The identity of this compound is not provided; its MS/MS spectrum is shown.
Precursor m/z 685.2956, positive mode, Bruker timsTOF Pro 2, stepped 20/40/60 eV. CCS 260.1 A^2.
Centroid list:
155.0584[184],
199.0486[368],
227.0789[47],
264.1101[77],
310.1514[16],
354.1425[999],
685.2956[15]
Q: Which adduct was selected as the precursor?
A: [2M+Na]+
Q: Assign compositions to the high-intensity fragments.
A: 354.1425 C17H21N3NaO4+, 264.1101 C14H15N3NaO+, 227.0789 C11H12N2NaO2+, 199.0486 C9H8N2NaO2+, 155.0584 C8H8N2Na+
Q: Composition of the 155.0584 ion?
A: C8H8N2Na+
Q: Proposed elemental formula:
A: C17H21N3O4
Q: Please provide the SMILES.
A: CCOC(=O)N1CCC(OC(=O)c2cn3ccc(C)cc3n2)CC1
